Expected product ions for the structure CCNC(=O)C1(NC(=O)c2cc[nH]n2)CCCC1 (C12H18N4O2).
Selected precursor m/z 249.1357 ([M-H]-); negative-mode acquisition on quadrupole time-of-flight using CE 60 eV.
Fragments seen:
92.026 999 C4H2N3-
67.031 89 C3H3N2-
110.061 63 C6H8NO-
152.058 57 C7H8N2O2-
83.049 48 C5H7O-
97.016 43
128.071 27
107.062 27 C6H7N2-
